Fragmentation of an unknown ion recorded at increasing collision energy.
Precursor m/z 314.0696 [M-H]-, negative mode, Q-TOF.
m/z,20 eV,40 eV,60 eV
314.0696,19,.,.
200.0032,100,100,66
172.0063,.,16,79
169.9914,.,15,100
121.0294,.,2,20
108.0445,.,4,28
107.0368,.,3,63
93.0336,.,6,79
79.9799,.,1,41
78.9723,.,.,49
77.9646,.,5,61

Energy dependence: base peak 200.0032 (C7H6NO4S-) at low CE -> 169.9914 (C6H4NO3S-) at high CE.
Fragments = 200.0032 C7H6NO4S-; 172.0063 C6H6NO3S-; 169.9914 C6H4NO3S-; 121.0294 C7H5O2-; 93.0336 C6H5O-; 79.9799 H2NO2S-; 78.9723 HNO2S-; 77.9646 NO2S-
Formula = C13H17NO6S
Smiles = c12cc(S(=O)(=O)NCC(C(=O)O)C(C)C)ccc1OCO2
